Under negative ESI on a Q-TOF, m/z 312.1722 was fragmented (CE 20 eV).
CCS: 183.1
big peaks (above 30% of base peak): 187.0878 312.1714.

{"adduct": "[M-H]-", "candidate_formulas": "C9H25FN7O2P (+1.1 ppm), C18H23N3O2 (+1.4 ppm), C12H29Cl2N5 (-1.7 ppm), C15H24FN3O3 (-2.2 ppm); 25 CHNOPSFCl formulas within 10 ppm", "formula": "C18H23N3O2", "fragments": "187.0878 C11H11N2O-", "rdbe": "9", "groups": "amide; benzene ring; pyrimidine", "smiles": "CCc1ccc2nc(CC(=O)NC3CCCCC3)[nH]c(=O)c2c1"}
